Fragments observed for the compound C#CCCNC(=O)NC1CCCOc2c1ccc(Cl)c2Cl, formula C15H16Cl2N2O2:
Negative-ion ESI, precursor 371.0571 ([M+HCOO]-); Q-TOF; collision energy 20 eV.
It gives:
big peaks (>30%): 273.021 [C11H11Cl2N2O2-]; 325.051 [C15H15Cl2N2O2-]. mid-size peaks (5-30%): 230.012 [C10H10Cl2NO-]; 325.058.
